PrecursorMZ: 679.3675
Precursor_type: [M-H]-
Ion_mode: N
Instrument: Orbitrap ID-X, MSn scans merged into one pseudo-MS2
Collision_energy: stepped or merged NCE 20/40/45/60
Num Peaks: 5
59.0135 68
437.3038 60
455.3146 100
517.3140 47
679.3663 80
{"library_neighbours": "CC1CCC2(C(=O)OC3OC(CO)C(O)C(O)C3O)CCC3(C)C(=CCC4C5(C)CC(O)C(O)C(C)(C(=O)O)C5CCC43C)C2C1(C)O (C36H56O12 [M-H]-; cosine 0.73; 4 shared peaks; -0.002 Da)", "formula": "C36H56O12", "smiles": "CC1(C)CCC2(C(=O)OC3OC(CO)C(O)C(O)C3O)CCC3(C)C(=CCC4C5(C)CC(O)C(O)C(C)(C(=O)O)C5CCC43C)C2C1O", "name": "Bartogenic acid 28-O-b-D-glucopyranosyl"}
